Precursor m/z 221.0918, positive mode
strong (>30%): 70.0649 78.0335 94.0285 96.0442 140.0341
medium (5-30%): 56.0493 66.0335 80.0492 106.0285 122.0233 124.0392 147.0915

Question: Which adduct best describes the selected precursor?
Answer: [M+H]+
Question: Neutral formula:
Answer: C11H12N2O3
Question: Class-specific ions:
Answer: 70.0649 = pyrrolinium (proline/pyrrolidine immonium)
Question: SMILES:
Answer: O=C(O)c1cccc(C(=O)N2CCCC2)n1
Question: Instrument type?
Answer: Orbitrap ID-X
Question: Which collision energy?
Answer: 60% (normalized)
